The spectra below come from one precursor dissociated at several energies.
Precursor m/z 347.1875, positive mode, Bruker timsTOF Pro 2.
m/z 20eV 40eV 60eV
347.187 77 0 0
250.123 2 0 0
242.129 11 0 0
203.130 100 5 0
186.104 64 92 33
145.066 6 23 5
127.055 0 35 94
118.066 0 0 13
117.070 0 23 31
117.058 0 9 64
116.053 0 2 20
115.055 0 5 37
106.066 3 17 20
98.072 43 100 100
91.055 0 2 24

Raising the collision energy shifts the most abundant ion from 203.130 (C11H15N4+) to 98.072 (C4H8N3+).
Question: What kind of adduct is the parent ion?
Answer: [M+H]+
Question: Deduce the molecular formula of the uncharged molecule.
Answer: C21H22N4O
Question: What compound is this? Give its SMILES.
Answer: Cc1nnc(C(NC(=O)C2CC2c2ccccc2)c2ccccc2)n1C
